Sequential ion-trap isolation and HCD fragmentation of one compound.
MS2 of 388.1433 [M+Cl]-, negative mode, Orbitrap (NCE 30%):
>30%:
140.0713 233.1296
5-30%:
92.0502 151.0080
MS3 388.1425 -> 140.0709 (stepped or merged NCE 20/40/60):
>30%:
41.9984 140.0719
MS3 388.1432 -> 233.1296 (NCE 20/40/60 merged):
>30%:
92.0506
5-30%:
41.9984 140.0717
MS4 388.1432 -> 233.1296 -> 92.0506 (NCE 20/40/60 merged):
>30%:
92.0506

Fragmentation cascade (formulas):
C20H23ClN3O3- -(C13H13ClN2O)-> C7H10NO2-
C20H23ClN3O3- -(C7H6ClNO)-> C13H17N2O2- -(C7H11NO2)-> C6H6N-
- Give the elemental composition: C20H23N3O3
- Structure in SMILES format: O=C(Nc1ccccc1)NC1CCCC(OC(=O)Nc2ccccc2)C1
